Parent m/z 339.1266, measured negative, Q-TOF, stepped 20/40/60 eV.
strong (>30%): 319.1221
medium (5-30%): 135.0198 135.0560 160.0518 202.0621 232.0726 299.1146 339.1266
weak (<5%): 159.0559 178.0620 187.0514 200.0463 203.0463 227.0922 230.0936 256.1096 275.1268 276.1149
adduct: [M-H]-
formula: C15H18F2N4O3
name: 5-(2-cyclopropyl-6-oxo-1,6-dihydropyrimidine-4-carbonyl)-3,3-difluoro-1,5-diazonan-2-one
smiles: O=C(c1cc(=O)[nH]c(C2CC2)n1)N1CCCCNC(=O)C(F)(F)C1
